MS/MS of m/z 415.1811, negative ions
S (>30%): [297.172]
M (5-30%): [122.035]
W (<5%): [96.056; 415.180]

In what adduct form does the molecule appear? [M-H]-
Candidate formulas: C12H30FN8O3PS (+0.1 ppm), C21H28N4O3S (+0.4 ppm), C21H28ClF3N2O (+10.0 ppm); 130 CHNOPSFCl formulas within 10 ppm
Anyone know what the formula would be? C21H28N4O3S
Q: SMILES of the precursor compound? Cc1cc(C)cc(C2CCN(C(=O)Nc3cc(C)nn3C3CCS(=O)(=O)C3)C2)c1
Instrument: Bruker timsTOF Pro 2
Which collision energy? 20 eV
Collision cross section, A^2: 223.9
